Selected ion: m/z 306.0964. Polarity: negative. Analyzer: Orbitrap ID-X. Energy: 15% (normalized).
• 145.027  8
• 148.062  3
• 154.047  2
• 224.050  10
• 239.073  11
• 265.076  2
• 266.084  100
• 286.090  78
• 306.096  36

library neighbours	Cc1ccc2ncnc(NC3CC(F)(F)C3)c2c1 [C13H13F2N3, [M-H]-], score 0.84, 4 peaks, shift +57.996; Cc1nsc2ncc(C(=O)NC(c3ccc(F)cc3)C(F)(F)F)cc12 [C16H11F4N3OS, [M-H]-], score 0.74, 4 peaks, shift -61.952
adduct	[M-H]-
formula	C14H12F3N5
precursor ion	C14H11F3N5-
fragments	286.090 C14H10F2N5-, 266.084 C14H9FN5-, 148.062 C6H6N5-, 145.027 C7H4F3-
smiles	Cn1ncc2c(NCCc3ccc(F)c(F)c3F)ncnc21
